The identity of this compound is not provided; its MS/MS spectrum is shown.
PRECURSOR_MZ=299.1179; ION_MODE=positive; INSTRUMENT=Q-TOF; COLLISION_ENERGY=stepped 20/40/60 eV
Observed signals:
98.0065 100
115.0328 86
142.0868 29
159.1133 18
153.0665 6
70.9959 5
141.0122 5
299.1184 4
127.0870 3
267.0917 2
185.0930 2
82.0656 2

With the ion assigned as [M+H]+, the free molecule has mass 299.1179 - 1.0073 = 298.1106.
38 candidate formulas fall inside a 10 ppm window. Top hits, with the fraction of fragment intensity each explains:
C9H19FN4O4S -1.6 ppm, 93%
C12H18N4O3S +2.2 ppm, 98%
C10H23N2O4PS -3.3 ppm, 93%
Going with C12H18N4O3S here - most fragments fit it, +2.2 ppm off, RDBE 6.
Peak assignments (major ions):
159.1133 C7H15N2O2+, loss of C5H4N2OS
153.0665 C7H9N2O2+, loss of C5H10N2OS
142.0868 C7H12NO2+, loss of C5H7N3OS
115.0328 C4H7N2S+, loss of C8H12N2O3
98.0065 C4H4NS+, loss of C8H15N3O3
Substructures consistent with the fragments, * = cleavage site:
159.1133 *NC1CCCN(C(=O)OC)C1
153.0665 *C(=O)NC1CCCN(C(*)=O)C1
142.0868 *C1CCCN(C(=O)OC)C1
115.0328 *NCc1cscn1
It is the C12H18N4O3S compound drawn as COC(=O)N1CCCC(NC(=O)NCc2cscn2)C1.
